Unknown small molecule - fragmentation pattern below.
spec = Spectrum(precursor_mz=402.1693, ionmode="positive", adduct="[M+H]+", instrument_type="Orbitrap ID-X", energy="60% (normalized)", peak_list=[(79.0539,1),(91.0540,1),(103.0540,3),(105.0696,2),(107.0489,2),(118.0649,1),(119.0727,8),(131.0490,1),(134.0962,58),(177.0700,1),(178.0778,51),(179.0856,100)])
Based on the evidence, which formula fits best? C25H23NO4. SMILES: CN(C(=O)OCC1c2ccccc2-c2ccccc21)C(Cc1ccccc1)C(=O)O.
